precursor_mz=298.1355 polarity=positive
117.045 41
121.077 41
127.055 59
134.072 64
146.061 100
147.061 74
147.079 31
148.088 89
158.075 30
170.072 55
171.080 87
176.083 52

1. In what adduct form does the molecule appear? [M+H]+
2. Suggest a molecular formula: C17H16FN3O
3. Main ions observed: 176.083 C9H10N3O+, 147.079 C10H11O+, 147.061 C10H8F+, 146.061 C9H8NO+
4. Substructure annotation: alcohol, nitrile, benzene ring, pyridine, pyrrolidine, aryl fluoride
5. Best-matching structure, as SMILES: Fc1ccc(C2CC(O)CN2c2nccc(C)c2C#N)cc1
6. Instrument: Bruker timsTOF Pro 2
7. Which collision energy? 40 eV
8. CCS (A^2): 167.8
